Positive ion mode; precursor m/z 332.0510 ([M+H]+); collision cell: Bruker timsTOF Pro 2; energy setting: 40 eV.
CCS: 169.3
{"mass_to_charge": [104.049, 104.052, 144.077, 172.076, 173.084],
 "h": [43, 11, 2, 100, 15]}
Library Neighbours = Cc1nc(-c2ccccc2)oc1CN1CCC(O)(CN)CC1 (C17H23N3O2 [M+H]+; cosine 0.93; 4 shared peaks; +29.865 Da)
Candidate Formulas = C17H14ClNO2S (+1.0 ppm), C20H7F2NO2 (-2.3 ppm), C11H19Cl2NO4S (+7.7 ppm), C10H14ClF3N3O2P (-8.2 ppm); 93 CHNOPSFCl formulas within 10 ppm
Formula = C17H14ClNO2S
Smiles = Cc1oc(-c2ccccc2)nc1CS(=O)c1cccc(Cl)c1
Name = 4-[(3-chlorobenzenesulfinyl)methyl]-5-methyl-2-phenyl-1,3-oxazole
